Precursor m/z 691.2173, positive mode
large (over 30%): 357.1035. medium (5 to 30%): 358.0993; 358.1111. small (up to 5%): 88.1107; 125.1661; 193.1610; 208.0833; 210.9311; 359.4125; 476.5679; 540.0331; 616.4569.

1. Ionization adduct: [2M+Na]+
2. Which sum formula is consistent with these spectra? C14H17F3N2O4
3. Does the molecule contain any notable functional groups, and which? amide; alcohol; methoxy; pyridine; pyrrolidine; trifluoromethyl
4. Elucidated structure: COC1CC(CO)N(C(=O)c2cccc(OCC(F)(F)F)n2)C1
5. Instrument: Bruker timsTOF Pro 2
6. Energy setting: 20 eV
7. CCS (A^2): 238.5
